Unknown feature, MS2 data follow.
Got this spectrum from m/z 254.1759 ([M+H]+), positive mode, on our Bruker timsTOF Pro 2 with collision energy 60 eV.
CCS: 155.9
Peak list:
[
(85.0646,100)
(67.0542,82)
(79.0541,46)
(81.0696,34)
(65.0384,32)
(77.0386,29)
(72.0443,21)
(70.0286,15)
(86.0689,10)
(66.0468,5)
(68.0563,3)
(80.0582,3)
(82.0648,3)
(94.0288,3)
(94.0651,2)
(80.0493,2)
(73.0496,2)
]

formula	C14H23NO3
smiles	O=C(C1CCCCO1)N1CCOCC1C1CCC1
